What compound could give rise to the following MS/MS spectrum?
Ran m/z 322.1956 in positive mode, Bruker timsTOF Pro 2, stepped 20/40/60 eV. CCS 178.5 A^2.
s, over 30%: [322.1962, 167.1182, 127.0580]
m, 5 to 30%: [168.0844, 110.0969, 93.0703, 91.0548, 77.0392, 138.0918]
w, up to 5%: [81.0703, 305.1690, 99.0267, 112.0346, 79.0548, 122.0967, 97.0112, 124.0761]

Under [M+H]+, neutral M equals 322.1956 - 1.0073 = 321.1883 Da.
10 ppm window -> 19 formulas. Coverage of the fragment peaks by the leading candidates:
C14H28FN3O2S -0.9 ppm, 90%
C17H27N3OS +2.6 ppm, 100%
C10H24FN9S +7.4 ppm, 70%
Result: C17H27N3OS explains the most MS/MS signal at +2.6 ppm, RDBE 6.
Fragment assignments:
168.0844 C9H14NS+, loss of C8H14N2O
167.1182 C9H15N2O+, loss of C8H13NS
110.0969 C7H12N+, loss of C10H16N2OS
93.0703 C7H9+, loss of C10H19N3OS
91.0548 C7H7+, loss of C10H21N3OS
Confirmed: Cc1nc(CN2CC3CCCC3(C(N)=O)C2)sc1C(C)(C)C (C17H27N3OS).
